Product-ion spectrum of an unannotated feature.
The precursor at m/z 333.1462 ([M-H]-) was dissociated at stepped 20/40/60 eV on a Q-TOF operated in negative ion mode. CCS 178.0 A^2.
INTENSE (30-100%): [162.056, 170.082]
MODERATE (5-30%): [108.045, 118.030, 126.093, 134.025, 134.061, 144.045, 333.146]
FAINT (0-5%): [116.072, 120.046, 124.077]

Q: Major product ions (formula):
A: 170.082 C8H12NO3-; 162.056 C9H8NO2-; 144.045 C9H6NO-; 134.061 C8H8NO-; 134.025 C7H4NO2-; 126.093 C7H12NO-; 118.030 C7H4NO-; 108.045 C6H6NO-
Q: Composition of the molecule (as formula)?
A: C17H22N2O5
Q: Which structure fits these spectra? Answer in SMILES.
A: CC1Oc2ccccc2N(CCC(=O)NC(C(=O)O)C(C)C)C1=O
